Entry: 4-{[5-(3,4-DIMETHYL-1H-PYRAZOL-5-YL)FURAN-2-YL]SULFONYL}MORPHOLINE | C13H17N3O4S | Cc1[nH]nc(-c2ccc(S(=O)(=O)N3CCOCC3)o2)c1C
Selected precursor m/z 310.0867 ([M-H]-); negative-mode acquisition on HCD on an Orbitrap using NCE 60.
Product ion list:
63.962 883
64.970 999
131.061 189
150.022 537
159.056 41
